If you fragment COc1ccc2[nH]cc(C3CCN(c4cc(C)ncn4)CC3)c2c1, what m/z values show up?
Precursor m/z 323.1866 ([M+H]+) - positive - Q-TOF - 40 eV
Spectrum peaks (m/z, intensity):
moz=122.072, int=100, annotation=C6H8N3+
moz=134.070, int=21, annotation=C7H8N3+
moz=136.088, int=13, annotation=C7H10N3+
moz=146.061, int=26, annotation=C9H8NO+
moz=148.087, int=52, annotation=C8H10N3+
moz=149.095, int=28
moz=160.078, int=20, annotation=C10H10NO+
moz=172.076, int=27, annotation=C11H10NO+
moz=173.084, int=69
moz=176.119, int=39, annotation=C10H14N3+
moz=184.076, int=11, annotation=C12H10NO+
moz=186.092, int=7, annotation=C12H12NO+
moz=198.092, int=9, annotation=C13H12NO+
moz=199.100, int=17
moz=239.106, int=10
moz=293.141, int=10, annotation=C17H17N4O+
moz=307.156, int=7, annotation=C18H19N4O+
moz=323.187, int=67, annotation=C19H23N4O+
Ion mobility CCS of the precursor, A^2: 183.5
